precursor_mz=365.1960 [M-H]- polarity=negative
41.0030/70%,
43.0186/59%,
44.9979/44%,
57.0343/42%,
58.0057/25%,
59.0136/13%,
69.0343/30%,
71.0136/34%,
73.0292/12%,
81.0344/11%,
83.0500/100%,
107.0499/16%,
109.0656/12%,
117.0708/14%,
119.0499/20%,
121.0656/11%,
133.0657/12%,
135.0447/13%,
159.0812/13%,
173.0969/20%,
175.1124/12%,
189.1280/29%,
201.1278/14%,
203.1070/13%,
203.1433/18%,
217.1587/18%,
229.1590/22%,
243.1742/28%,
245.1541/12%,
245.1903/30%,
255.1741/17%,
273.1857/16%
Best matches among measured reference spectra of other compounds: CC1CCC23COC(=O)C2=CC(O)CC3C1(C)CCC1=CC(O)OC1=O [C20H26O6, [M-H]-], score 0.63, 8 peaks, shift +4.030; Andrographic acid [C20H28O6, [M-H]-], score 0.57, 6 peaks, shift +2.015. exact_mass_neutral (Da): 366.2042. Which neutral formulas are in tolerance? C14H23FN10O (-2.1 ppm), C20H30O6 (-2.6 ppm), C24H30OS (+4.2 ppm), C16H26N6O4 (+4.7 ppm); 19 CHNOPSFCl formulas within 5 ppm. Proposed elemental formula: C20H30O6. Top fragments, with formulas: 83.0500 C5H7O-; 57.0343 C3H5O-; 44.9979 CHO2-; 43.0186 C2H3O-; 41.0030 C2HO-. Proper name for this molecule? challenge-230. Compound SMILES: CC1CCC2(C)C(CC(O)C(O)C23CO3)C1(C)CCC1=CC(O)OC1=O. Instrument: Orbitrap ID-X. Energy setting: 60% (normalized).
